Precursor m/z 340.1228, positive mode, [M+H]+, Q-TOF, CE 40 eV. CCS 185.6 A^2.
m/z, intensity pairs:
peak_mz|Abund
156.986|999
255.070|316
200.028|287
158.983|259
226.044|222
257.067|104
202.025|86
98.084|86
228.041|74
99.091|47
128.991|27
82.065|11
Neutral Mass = 339.1150
Formula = C16H19ClFN3O2
Smiles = O=C(CN1CCN(C(=O)c2cc(Cl)ccc2F)CC1)NC1CC1
